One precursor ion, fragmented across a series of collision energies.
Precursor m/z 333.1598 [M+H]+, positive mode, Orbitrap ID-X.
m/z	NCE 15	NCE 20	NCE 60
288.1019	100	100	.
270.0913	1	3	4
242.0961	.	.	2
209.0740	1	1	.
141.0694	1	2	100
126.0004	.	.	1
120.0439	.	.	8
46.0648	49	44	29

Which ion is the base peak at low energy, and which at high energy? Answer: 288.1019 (C19H14NO2+) and 141.0694 (C11H9+), respectively.
Q: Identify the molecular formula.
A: C21H20N2O2
Q: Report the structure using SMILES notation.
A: CN(C)C(=O)c1ccccc1NC(=O)Cc1cccc2ccccc12
Q: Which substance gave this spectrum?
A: N,N-dimethyl-2-[(1-naphthylacetyl)amino]benzamide
